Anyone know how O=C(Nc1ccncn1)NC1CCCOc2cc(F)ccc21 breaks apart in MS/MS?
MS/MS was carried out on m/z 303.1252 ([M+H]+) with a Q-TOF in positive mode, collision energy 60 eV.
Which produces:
| m/z | rel. int. |
|---|---|
| 69.045 | 202 |
| 79.029 | 50 |
| 96.056 | 999 |
| 109.045 | 147 |
| 115.055 | 22 |
| 125.041 | 111 |
| 150.048 | 24 |
